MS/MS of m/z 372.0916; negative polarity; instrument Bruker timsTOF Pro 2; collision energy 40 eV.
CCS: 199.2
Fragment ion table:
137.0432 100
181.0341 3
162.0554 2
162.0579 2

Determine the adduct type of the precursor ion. [M-H]-. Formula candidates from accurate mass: C19H19NO5S (+1.3 ppm), C10H20ClN5O8 (-3.1 ppm), C14H20ClN5O3S (+3.6 ppm), C13H20N5O4PS (+4.1 ppm), C8H20Cl2F3N7O2 (-5.1 ppm); 114 CHNOPSFCl formulas within 10 ppm. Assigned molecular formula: C19H19NO5S. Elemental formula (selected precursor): C19H18NO5S-. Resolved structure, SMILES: O1COc2cc(NC(=O)C(C)OC(=O)c3cc4c(s3)CCCC4)ccc21.
